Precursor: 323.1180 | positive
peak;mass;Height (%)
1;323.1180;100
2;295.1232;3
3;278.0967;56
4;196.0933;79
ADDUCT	[M+H]+
CANDIDATE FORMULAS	C14H15F5N2O (+0.8 ppm), C9H13F3N8O2 (-2.0 ppm), C14H24ClO4P (+2.0 ppm), C13H20ClFN2O4 (+3.6 ppm); 30 CHNOPSFCl formulas within 5 ppm
FORMULA	C14H15F5N2O
FRAGMENTS	278.0967 C13H13F5N+; 196.0933 C11H12F2N+
RDBE	6
SMILES	NC1CCC(c2cccc(F)c2F)CN(CC(F)(F)F)C1=O
NAME	(3R,6S)-3-Amino-6-(2,3-difluorophenyl)-1-(2,2,2-trifluoroethyl)azepan-2-one
INSTRUMENT	Orbitrap ID-X
COLLISION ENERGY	NCE 20%
